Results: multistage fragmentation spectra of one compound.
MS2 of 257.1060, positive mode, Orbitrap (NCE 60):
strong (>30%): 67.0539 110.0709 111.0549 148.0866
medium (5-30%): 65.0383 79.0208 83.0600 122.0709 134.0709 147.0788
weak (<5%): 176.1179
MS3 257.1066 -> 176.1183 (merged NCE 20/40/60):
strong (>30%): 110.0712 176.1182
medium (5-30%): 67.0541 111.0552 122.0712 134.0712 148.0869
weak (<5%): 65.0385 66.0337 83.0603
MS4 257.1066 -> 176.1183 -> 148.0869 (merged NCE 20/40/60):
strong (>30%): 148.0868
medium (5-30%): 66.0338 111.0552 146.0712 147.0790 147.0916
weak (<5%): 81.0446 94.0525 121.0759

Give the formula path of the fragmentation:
C10H17N4O2S+ -(H3NO2S)-> C10H14N3+ -(C2H4)-> C8H10N3+
adduct	[M+H]+
formula	C10H16N4O2S
smiles	c1nc(NCC2(S(N)(=O)=O)CCC2)ncc1C
